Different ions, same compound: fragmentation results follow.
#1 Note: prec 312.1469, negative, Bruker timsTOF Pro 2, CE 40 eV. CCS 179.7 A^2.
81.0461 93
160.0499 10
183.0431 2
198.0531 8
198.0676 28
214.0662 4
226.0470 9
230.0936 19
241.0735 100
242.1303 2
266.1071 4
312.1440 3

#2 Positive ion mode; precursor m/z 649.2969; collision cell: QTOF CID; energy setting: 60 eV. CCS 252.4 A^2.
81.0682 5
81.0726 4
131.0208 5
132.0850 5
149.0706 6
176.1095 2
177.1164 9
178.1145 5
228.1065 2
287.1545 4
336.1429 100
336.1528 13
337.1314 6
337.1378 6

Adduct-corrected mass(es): 313.1542 from 312.1469 as [M-H]-; 313.1538 from 649.2969 as [2M+Na]+.
Neutral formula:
C16H19N5O2
What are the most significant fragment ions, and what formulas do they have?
from the [2M+Na]+ precursor, 336.1429 C16H19N5NaO2+; 149.0706 C8H9N2O+; 131.0208 C5H4N2NaO+
Proper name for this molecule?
N-[5-carbamoyl-2-(pyrrolidin-1-yl)phenyl]-4-methyl-1H-pyrazole-3-carboxamide
Assigned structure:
N1(c2ccc(C(N)=O)cc2NC(=O)c2n[nH]cc2C)CCCC1
